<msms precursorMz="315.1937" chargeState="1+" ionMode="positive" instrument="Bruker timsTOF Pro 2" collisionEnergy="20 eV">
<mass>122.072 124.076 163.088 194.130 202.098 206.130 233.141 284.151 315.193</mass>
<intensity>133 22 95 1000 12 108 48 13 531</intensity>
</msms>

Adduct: [M+H]+. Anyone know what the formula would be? C16H22N6O. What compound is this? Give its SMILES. N1(C)C(=O)CCC(CNc2ncc(C)cn2)C1c1nccn1C.
